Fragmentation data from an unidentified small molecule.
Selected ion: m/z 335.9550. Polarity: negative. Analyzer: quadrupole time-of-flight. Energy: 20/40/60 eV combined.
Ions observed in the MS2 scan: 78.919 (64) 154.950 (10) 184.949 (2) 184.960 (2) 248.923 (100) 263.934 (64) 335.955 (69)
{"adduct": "[M-H]-", "formula": "C10H12BrNO5S", "groups": "carboxylic acid, methoxy, sulfonamide, benzene ring, aryl bromide", "smiles": "COc1ccc(S(=O)(=O)NC(C)C(=O)O)cc1Br", "name": "(2R)-2-(3-bromo-4-methoxybenzenesulfonamido)propanoic acid"}
